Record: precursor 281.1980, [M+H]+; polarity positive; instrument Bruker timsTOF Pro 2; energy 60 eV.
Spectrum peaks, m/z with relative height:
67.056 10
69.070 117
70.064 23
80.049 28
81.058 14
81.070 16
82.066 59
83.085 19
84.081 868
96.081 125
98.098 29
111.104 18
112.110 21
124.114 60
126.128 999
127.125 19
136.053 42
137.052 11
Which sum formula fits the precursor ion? C14H25N4O2+
Substructure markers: 84.081 = tetrahydropyridinium (piperidine type)
MolecularFormula: C14H24N4O2
Which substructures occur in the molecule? ester; tertiary amine; aniline nitrogen; piperidine; pyrazole
What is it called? ethyl 5-amino-1-[2-(4-methylpiperidin-1-yl)ethyl]-1H-pyrazole-4-carboxylate
Proposed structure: CCOC(=O)c1cnn(CCN2CCC(C)CC2)c1N
